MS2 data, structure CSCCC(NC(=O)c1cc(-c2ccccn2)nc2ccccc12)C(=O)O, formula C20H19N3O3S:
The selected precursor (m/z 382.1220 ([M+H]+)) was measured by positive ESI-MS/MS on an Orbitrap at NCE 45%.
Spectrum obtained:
| m/z | rel. int. | ion |
|---|---|---|
| 205.0762 | 999 | C14H9N2+ |
| 206.0840 | 76 |  |
| 233.0713 | 404 | C15H9N2O+ |
| 251.0818 | 70 |  |
| 288.1137 | 157 | C18H14N3O+ |
